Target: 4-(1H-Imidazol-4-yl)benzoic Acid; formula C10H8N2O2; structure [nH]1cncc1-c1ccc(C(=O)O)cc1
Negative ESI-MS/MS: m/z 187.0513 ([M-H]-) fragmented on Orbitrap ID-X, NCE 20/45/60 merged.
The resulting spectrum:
    187.051, Intensität 1.000 = C10H7N2O2-
    143.061, Intensität 0.891 = C9H7N2-
    116.050, Intensität 0.242
    93.034, Intensität 0.029 = C6H5O-
    65.014, Intensität 0.058 = C3HN2-
    40.019, Intensität 0.024
